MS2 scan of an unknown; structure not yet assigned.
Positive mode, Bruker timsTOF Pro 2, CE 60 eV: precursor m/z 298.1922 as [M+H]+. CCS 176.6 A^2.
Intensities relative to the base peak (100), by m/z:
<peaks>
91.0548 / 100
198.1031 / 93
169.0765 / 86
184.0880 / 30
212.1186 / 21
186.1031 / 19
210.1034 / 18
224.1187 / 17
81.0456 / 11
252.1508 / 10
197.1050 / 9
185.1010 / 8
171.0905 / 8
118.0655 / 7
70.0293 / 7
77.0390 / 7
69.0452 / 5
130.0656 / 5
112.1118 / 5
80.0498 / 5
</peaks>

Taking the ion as [M+H]+, the neutral mass is 298.1922 - 1.0073 = 297.1849 Da.
The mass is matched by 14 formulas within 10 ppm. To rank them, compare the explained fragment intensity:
C18H23N3O +2.7 ppm, 95%
C16H28NO2P -2.8 ppm, 70%
C11H20FN9 +7.9 ppm, 66%
C8H21F2N9O +4.1 ppm, 65%
The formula C18H23N3O best accounts for the observed fragments, at +2.7 ppm and RDBE 9.
Identify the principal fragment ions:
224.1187 C14H14N3+, loss of C4H10O
212.1186 C13H14N3+, loss of C5H10O
210.1034 C13H12N3+, loss of C5H12O
198.1031 C12H12N3+, loss of C6H12O
186.1031 C11H12N3+, loss of C7H12O
184.0880 C11H10N3+, loss of C7H14O
169.0765 C11H9N2+, loss of C7H15NO
91.0548 C7H7+, loss of C11H17N3O; benzyl/tropylium
81.0456 C4H5N2+, loss of C14H19NO
Fragmentation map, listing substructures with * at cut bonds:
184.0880 *N(*)c1ccnc(Cc2ccccc2)n1
169.0765 *c1ccnc(Cc2ccccc2)n1
91.0548 *Cc1ccccc1
81.0456 *c1ccnc(*)n1
Here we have 2-[1-(2-benzylpyrimidin-4-yl)piperidin-3-yl]ethan-1-ol, C18H23N3O, whose SMILES is OCCC1CCCN(c2ccnc(Cc3ccccc3)n2)C1.
